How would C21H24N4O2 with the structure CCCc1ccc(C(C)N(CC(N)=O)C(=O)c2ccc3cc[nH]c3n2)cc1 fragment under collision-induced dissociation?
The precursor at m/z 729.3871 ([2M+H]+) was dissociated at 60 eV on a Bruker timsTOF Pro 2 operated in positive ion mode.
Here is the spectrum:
174.067 (100, C9H8N3O+), 202.061 (61, C10H8N3O2+), 147.117 (52, C11H15+), 145.040 (22, C8H5N2O+), 117.045 (3, C7H5N2+), 219.088 (3, C10H11N4O2+)
